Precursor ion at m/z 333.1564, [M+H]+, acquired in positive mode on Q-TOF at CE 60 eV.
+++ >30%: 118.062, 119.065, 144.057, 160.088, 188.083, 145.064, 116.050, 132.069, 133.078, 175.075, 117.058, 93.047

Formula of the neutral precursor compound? C16H20N4O4
Enter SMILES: CCC(C(=O)O)N(C)C(=O)c1cc(C2CC2)nc2c1c(=O)[nH]n2C
